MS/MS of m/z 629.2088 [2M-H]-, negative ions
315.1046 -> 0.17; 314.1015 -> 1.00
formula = C15H16F3NO3
fragments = 314.1015 C15H15F3NO3-
instrument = Bruker timsTOF Pro 2
collision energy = 20 eV
ccs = 235.2
